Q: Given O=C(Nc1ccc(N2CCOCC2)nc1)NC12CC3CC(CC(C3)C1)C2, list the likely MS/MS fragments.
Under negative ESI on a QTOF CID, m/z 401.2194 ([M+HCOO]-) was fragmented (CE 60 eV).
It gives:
>30%: 178.098 [C9H12N3O-]. 5-30%: 120.056 [C6H6N3-], 132.057 [C7H6N3-], 133.064, 134.072 [C7H8N3-].
